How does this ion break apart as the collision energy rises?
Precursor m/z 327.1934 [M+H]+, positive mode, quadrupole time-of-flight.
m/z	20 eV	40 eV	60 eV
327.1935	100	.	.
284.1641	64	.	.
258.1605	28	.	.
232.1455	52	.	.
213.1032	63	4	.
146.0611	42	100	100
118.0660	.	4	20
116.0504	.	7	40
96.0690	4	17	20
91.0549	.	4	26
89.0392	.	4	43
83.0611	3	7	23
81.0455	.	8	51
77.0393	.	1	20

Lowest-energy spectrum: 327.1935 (C17H23N6O+) on top. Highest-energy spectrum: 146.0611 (C9H8NO+) on top.
{"fragments": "284.1641 C16H20N4O+, 258.1605 C15H20N3O+, 232.1455 C13H18N3O+, 213.1032 C13H13N2O+, 146.0611 C9H8NO+, 118.0660 C8H8N+, 116.0504 C8H6N+, 96.0690 C5H8N2+", "formula": "C17H22N6O", "smiles": "COc1cc(CN2CC(N(C)C)C(n3ccnn3)C2)ccc1C#N"}
